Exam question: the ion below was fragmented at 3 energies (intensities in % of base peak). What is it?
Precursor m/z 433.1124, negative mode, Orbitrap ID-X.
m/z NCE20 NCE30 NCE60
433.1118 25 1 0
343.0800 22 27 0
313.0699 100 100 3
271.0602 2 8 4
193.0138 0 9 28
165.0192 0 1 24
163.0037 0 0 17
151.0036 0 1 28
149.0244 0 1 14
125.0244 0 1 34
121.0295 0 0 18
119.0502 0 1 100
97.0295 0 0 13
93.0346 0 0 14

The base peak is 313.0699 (C17H13O6-) when the collision energy is low and 119.0502 (C8H7O-) when it is high.
1. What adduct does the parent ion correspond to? [M-H]-
2. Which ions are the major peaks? 343.0800 C18H15O7-; 313.0699 C17H13O6-; 193.0138 C9H5O5-; 165.0192 C8H5O4-; 163.0037 C8H3O4-; 151.0036 C7H3O4-; 149.0244 C8H5O3-; 125.0244 C6H5O3-
3. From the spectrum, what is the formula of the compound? C21H22O10
4. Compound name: Naringenin-6-C-glucoside
5. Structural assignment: O=C1CC(c2ccc(O)cc2)Oc2cc(O)c(C3OC(CO)C(O)C(O)C3O)c(O)c21
